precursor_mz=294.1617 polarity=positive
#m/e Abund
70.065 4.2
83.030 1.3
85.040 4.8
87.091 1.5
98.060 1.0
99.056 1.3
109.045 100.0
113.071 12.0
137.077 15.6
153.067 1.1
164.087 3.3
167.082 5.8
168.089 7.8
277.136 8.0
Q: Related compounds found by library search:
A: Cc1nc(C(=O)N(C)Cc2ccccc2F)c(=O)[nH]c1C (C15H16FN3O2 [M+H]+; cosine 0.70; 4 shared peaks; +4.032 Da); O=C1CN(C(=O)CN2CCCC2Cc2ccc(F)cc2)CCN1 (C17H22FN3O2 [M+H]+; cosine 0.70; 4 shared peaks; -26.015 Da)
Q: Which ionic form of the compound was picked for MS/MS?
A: [M+H]+
Q: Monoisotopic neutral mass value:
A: 293.1540
Q: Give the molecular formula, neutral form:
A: C15H20FN3O2
Q: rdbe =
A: 7
Q: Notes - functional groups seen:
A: amide, urea, benzene ring, pyrrolidine, aryl fluoride
Q: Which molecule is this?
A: 3-[3-(3-fluorophenyl)-2-methylpropanamido]pyrrolidine-1-carboxamide
Q: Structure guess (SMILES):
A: CC(Cc1cccc(F)c1)C(=O)NC1CCN(C(N)=O)C1
Q: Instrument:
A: Bruker timsTOF Pro 2
Q: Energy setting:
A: 40 eV
Q: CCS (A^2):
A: 160.2
